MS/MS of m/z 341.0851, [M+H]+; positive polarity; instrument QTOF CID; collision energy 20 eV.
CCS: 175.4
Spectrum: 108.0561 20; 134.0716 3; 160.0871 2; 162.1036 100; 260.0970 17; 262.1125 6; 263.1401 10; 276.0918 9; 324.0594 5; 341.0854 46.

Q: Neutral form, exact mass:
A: 340.0776
Q: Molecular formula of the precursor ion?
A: C12H17N6O2S2+
Q: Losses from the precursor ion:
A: H3N (ammonia) to 324.0594
Q: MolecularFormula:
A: C12H16N6O2S2
Q: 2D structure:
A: NS(=O)(=O)c1cnc(NC2CCN(c3ncccn3)CC2)s1
Q: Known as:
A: 2-{[1-(pyrimidin-2-yl)piperidin-4-yl]amino}-1,3-thiazole-5-sulfonamide
